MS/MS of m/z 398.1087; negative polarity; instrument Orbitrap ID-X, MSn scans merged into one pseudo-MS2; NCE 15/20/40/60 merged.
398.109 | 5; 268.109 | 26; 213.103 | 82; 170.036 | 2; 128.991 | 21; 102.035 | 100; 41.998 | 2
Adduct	[M-H]-
Candidate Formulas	C10H22Cl2F3N7O2 (-1.1 ppm), C12H21ClF2N7O2P (+2.2 ppm), C21H19ClFN3O2 (+2.5 ppm), C12H20F6N3O3P (+3.3 ppm); 76 CHNOPSFCl formulas within 5 ppm
Formula	C21H19ClFN3O2
Fragments	268.109 C15H14N3O2-; 213.103 C13H13N2O-; 128.991 C6H3ClF-
Smiles	O=C(NCc1nn(C2CCCC2)c(=O)c2ccccc12)c1c(F)cccc1Cl
